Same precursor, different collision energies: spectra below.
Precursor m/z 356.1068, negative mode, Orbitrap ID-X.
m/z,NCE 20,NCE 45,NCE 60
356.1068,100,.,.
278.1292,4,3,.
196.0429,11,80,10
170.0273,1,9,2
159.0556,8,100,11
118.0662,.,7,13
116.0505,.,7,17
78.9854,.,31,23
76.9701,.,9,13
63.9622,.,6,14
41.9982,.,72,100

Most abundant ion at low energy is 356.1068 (C18H18N3O3S-); at high energy it is 41.9982 (CNO-).
- What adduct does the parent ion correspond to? [M-H]-
- Which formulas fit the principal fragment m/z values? 196.0429 C9H10NO2S-; 159.0556 C9H7N2O-; 118.0662 C8H8N-; 116.0505 C8H6N-; 78.9854 CH3O2S-; 76.9701 CHO2S-; 63.9622 O2S-; 41.9982 CNO-
- Neutral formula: C18H19N3O3S
- Write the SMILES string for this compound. CC(NC(=O)c1cccc(CC#N)c1)c1ccccc1NS(C)(=O)=O
